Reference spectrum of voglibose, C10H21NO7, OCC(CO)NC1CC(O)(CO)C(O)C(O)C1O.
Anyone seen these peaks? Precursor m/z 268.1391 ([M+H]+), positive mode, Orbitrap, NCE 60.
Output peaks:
[67.054,1.000] [95.049,0.836] [74.060,0.793][C3H8NO+] [111.044,0.416][C6H7O2+] [44.049,0.406][C2H6N+] [56.049,0.381][C3H6N+] [94.065,0.352][C6H8N+] [69.033,0.336][C4H5O+] [68.049,0.320][C4H6N+] [57.033,0.312][C3H5O+] [72.044,0.302][C3H6NO+] [83.049,0.298][C5H7O+] [92.070,0.286][C3H10NO2+] [60.044,0.269][C2H6NO+] [65.038,0.263] [81.033,0.260][C5H5O+] [80.049,0.242][C5H6N+] [70.065,0.242][C4H8N+] [98.060,0.220][C5H8NO+] [58.065,0.197][C3H8N+]
